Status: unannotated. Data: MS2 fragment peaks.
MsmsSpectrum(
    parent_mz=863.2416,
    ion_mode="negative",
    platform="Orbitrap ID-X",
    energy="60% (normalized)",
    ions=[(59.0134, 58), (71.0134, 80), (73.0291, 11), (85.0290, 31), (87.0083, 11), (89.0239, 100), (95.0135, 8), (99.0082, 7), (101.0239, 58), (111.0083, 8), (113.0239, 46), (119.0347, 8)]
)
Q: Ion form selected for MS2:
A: [M+Cl]-
Q: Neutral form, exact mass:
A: 828.2747
Q: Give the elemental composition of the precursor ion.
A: C30H52ClO26-
Q: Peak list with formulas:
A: 113.0239 C5H5O3-; 101.0239 C4H5O3-; 89.0239 C3H5O3-; 71.0134 C3H3O2-; 59.0134 C2H3O2-
Q: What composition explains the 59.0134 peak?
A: C2H3O2-
Q: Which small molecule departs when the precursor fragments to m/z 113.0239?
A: C25H47ClO23
Q: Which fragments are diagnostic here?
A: 113.0239 = hexuronic-acid or hexose ring fragment; 59.0134 = acetate or sugar cross-ring ion
Q: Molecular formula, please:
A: C30H52O26
Q: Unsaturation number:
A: 5
Q: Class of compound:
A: Organooxygen compounds / Carbohydrates and carbohydrate conjugates
Q: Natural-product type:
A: Carbohydrates; Saccharides
Q: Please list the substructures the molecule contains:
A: alcohol, glycoside
Q: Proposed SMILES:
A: OCC1OC(OC2(COC3(COC4(COC5(CO)OC(CO)C(O)C5O)OC(CO)C(O)C4O)OC(CO)C(O)C3O)OC(CO)C(O)C2O)C(O)C(O)C1O
Q: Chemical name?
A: 1F-Fructofuranosylnystose
Q: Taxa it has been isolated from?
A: Saussurea costus, Allium cepa
